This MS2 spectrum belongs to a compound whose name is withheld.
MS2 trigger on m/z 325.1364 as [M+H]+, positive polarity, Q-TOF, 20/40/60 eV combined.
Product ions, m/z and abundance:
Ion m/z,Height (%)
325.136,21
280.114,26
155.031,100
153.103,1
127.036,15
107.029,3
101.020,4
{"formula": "C16H18F2N2O3", "smiles": "Cc1cc(F)c(C(=O)N2CC3COCCC3(C(N)=O)C2)c(F)c1"}
